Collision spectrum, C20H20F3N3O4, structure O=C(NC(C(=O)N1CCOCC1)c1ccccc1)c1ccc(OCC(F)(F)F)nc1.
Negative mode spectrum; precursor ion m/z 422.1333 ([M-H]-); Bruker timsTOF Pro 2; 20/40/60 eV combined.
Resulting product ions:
mz,intensity
93.0228,28
105.0228,8
119.0256,19
121.0174,44
208.0648,17
225.0668,7
252.0542,100
335.0653,66
422.1332,94
Collision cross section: 202.8
